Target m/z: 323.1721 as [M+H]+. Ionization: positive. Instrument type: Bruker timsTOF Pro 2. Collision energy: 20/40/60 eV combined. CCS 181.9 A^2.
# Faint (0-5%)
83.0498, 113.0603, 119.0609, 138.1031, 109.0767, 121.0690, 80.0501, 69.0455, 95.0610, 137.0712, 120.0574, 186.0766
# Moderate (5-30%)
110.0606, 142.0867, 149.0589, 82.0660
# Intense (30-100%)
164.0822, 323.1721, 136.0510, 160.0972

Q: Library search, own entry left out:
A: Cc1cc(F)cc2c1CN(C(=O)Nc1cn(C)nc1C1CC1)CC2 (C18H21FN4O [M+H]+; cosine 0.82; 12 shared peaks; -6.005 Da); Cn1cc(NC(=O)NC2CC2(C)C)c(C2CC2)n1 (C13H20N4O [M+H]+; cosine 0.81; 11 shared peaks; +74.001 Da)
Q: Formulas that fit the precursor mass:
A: C8H19F5N8 (-1.4 ppm), C15H22N4O4 (+2.2 ppm), C17H29Cl2F (+5.6 ppm), C17H26ClF3 (-8.3 ppm), C12H23F5N2O2 (-9.8 ppm); 27 CHNOPSFCl formulas within 10 ppm
Q: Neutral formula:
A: C15H22N4O4
Q: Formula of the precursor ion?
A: C15H23N4O4+
Q: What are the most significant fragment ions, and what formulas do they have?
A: 164.0822 C8H10N3O+; 160.0972 C7H14NO3+; 142.0867 C7H12NO2+; 136.0510 C6H6N3O+; 110.0606 C6H8NO+
Q: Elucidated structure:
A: COCC1(C(=O)O)CCN(C(=O)Nc2cn(C)nc2C2CC2)C1
Q: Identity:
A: 1-[(3-cyclopropyl-1-methyl-1H-pyrazol-4-yl)carbamoyl]-3-(methoxymethyl)pyrrolidine-3-carboxylic acid
